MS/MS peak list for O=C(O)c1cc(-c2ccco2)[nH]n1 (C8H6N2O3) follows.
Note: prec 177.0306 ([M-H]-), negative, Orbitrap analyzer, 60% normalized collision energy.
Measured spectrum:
strong (>30%): 40.019 50.003 64.019 65.014 92.014
medium (5-30%): 41.003 49.008 67.018 68.014
